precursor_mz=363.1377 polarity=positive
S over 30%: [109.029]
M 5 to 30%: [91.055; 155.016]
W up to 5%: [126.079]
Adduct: [M+H]+
Candidate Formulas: C26H18O2 (-0.7 ppm), C18H22N2O4S (+1.1 ppm), C15H20F6O3 (-3.4 ppm), C11H25ClFN4O4P (+5.0 ppm), C14H18N8O2S (+8.5 ppm); 101 CHNOPSFCl formulas within 10 ppm
Formula: C18H22N2O4S
Fragments: 155.016 C7H7O2S+; 126.079 C6H10N2O+; 109.029 C6H5O2+; 91.055 C7H7+
Groups: amide; sulfonamide; benzene ring; furan
Smiles: Cc1ccc(S(=O)(=O)N2CCCN(C(=O)c3occc3C)CC2)cc1
Instrument: Bruker timsTOF Pro 2
Collision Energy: 40 eV
Ccs: 260.0
